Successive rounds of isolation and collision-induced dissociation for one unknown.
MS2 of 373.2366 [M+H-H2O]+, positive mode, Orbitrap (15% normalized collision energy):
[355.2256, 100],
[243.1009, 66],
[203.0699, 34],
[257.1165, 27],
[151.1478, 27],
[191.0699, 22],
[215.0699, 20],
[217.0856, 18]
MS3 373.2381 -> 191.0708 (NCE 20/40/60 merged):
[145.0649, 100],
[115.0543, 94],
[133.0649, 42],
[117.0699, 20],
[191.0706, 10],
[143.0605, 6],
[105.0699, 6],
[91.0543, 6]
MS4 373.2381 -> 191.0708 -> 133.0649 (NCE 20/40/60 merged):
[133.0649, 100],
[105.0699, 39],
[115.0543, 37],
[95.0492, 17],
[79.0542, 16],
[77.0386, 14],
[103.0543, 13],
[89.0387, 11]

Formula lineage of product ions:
C23H33O4+ -(C12H22O)-> C11H11O3+ -(C2H2O2)-> C9H9O+
Formula: C23H34O5
Class: Benzenoids > Benzene and substituted derivatives > Phenoxyacetic acid derivatives
Smiles: CCCCCC(O)CCC1C(O)CC2Cc3c(cccc3OCC(=O)O)CC21
Name: Treprostinil
